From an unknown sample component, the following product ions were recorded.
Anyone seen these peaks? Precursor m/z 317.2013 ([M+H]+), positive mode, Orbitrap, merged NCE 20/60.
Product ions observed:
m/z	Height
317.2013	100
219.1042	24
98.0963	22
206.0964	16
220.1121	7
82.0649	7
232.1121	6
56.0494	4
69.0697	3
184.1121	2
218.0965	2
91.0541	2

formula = C22H24N2
smiles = C(CC1CCNCC1)c1cc(-c2ccccc2)nc2ccccc12
name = Pipequaline
